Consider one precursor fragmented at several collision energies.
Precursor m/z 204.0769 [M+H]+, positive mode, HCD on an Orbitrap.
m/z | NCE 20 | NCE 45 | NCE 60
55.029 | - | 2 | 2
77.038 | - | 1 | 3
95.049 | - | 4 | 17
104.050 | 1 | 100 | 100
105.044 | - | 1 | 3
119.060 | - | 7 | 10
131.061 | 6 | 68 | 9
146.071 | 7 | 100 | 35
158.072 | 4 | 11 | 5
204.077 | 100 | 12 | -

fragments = 158.072 C9H8N3+, 146.071 C8H8N3+
formula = C10H9N3O2
smiles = O=C(O)Cn1cnc(-c2ccccc2)n1
